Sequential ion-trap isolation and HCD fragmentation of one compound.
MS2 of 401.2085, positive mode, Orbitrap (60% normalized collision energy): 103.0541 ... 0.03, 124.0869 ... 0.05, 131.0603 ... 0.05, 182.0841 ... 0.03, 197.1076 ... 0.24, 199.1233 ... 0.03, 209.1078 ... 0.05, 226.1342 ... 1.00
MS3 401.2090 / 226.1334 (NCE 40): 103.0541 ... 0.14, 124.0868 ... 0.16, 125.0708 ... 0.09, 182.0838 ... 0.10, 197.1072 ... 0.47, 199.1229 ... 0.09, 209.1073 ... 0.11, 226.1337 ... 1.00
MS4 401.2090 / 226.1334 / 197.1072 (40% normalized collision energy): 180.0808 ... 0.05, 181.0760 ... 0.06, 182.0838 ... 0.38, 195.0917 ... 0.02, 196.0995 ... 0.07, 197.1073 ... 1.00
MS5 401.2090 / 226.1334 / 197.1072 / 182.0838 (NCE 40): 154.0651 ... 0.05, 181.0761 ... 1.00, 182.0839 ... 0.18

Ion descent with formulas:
C23H25N6O+, minus C9H9N3O gives C14H16N3+, minus CH3N gives C13H13N2+, minus CH3 gives C12H10N2+
Which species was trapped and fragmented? [M+H]+
Molecular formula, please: C23H24N6O
What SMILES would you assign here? c1ccc2nc(CNC(=O)C(Cc3ccccc3)Nc3nc(C)cc(C)n3)[nH]c2c1
